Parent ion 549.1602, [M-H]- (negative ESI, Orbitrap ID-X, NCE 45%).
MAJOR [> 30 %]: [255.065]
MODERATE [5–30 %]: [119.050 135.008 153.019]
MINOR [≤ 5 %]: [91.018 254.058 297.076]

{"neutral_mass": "550.1686", "precursor_ion": "C26H29O13-", "fragments": "255.065 C15H11O4-; 153.019 C7H5O4-; 135.008 C7H3O3-; 119.050 C8H7O-", "formula": "C26H30O13", "rdbe": "12", "class": "Phenylpropanoids and polyketides / Flavonoids", "np_class": "Shikimates and Phenylpropanoids > Flavonoids > Chalcones", "groups": "ketone; phenol; alcohol; glycoside; benzene ring", "smiles": "O=C(C=Cc1ccc(OC2OC(CO)C(O)C(O)C2OC2OCC(O)(CO)C2O)cc1)c1ccc(O)cc1O", "name": "Isoliquiritin apioside", "reported_from": "Glycyrrhiza uralensis, Glycyrrhiza inflata, Glycyrrhiza glabra, Glycyrrhiza aspera"}
